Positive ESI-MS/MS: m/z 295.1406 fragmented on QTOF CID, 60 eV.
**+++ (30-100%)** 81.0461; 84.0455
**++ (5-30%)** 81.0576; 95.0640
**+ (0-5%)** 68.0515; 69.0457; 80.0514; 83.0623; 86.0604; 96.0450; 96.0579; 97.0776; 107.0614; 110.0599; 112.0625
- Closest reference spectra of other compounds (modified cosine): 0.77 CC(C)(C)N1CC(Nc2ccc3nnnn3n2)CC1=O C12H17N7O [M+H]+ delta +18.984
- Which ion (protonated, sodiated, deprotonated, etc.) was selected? [M+H]+
- Neutral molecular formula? C13H18N4O4
- Top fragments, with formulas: 112.0625 C5H8N2O+; 107.0614 C6H7N2+; 96.0450 C5H6NO+; 84.0455 C4H6NO+; 81.0576 C5H7N+; 81.0461 C4H5N2+; 80.0514 C5H6N+
- Can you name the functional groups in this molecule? amide, lactam
- Structure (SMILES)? CCc1noc(COC2CN(C(=O)C3CCC(=O)N3)C2)n1
- Any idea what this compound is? 5-{3-[(3-ethyl-1,2,4-oxadiazol-5-yl)methoxy]azetidine-1-carbonyl}pyrrolidin-2-one
